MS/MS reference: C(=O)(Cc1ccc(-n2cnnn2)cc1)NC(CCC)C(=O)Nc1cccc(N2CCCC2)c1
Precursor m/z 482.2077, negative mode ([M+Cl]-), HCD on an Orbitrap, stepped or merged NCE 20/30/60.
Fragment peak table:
Peak,m/z,Relative
1,482.2087,9
2,446.2311,72
3,418.2252,9
4,286.1556,100
5,284.1148,28
6,260.1763,59
7,213.1028,8
8,185.0462,25
9,161.1078,61
10,159.0670,9
11,157.0401,18
12,129.0453,14
